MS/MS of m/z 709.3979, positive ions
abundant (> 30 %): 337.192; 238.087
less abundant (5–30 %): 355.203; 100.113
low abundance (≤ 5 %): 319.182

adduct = [2M+H]+
neutral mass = 354.1943
formula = C21H26N2O3
fragments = 355.203 C21H27N2O3+; 337.192 C21H25N2O2+; 238.087 C15H12NO2+
groups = amide; alcohol; benzene ring
smiles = CCN(CC(C)(C)O)C(=O)c1ccc(C)c(NC(=O)c2ccccc2)c1
instrument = Bruker timsTOF Pro 2
collision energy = 40 eV
ccs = 265.4
